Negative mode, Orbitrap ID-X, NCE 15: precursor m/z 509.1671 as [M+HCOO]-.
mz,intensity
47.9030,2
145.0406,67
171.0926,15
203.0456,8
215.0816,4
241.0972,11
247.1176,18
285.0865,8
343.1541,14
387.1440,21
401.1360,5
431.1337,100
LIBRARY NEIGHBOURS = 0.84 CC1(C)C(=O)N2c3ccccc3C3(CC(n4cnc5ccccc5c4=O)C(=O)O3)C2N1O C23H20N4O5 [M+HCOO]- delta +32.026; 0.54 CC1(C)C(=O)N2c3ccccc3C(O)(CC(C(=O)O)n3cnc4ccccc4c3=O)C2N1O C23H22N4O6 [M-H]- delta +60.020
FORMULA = C24H24N4O6
FRAGMENTS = 431.1337 C23H19N4O5-; 285.0865 C15H13N2O4-; 241.0972 C14H13N2O2-; 215.0816 C12H11N2O2-; 203.0456 C10H7N2O3-; 171.0926 C11H11N2-; 145.0406 C8H5N2O-
SMILES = COC(=O)C(CC1(O)c2ccccc2N2C(=O)C(C)(C)N(O)C21)n1cnc2ccccc2c1=O
NAME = Tryptoquivaline R
